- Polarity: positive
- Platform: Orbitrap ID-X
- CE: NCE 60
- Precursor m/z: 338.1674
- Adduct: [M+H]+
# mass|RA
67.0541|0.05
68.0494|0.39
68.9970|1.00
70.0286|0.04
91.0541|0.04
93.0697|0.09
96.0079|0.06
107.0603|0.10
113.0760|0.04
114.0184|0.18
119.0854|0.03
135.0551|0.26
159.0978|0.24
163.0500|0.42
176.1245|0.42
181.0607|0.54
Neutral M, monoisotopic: 337.1602. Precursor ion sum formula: C17H22F2N3O2+. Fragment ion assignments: 176.1245 C9H16F2N+; 163.0500 C8H7N2O2+; 159.0978 C9H13F2+; 135.0551 C7H7N2O+; 107.0603 C6H7N2+; 93.0697 C7H9+; 68.0494 C4H6N+; 67.0541 C5H7+. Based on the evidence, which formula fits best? C17H21F2N3O2. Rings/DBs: 8. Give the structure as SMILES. O=C(c1cnc(C2CC2)[nH]c1=O)N1C2CCC1CC(CC(F)F)C2.
